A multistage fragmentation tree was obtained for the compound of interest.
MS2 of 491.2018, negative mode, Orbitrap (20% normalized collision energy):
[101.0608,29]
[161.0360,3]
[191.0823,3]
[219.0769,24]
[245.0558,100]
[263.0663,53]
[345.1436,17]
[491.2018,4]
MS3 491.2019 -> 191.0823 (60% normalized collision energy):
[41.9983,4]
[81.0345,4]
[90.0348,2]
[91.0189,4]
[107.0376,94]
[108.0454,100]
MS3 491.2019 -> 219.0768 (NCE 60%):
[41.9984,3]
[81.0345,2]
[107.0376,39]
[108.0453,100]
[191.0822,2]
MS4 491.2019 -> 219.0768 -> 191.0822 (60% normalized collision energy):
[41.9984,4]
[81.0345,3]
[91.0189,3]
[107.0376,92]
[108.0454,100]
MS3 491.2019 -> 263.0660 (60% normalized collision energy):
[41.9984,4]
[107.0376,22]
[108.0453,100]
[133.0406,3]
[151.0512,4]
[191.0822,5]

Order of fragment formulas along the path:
C24H31N2O9- -(C14H20O7)-> C10H11N2O2-
C24H31N2O9- -(C13H20O6)-> C11H11N2O3- -(CO)-> C10H11N2O2-
C24H31N2O9- -(C12H20O4)-> C12H11N2O5-
The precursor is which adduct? [M-H]-. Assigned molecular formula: C24H32N2O9. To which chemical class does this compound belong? Benzenoids > Benzene and substituted derivatives > Benzoic acids and derivatives. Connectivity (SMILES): CC=C(NC(=O)c1cccc(NC=O)c1O)C(=O)OC(C)C(OC(=O)C(C)CC)C(CC)C(=O)O.
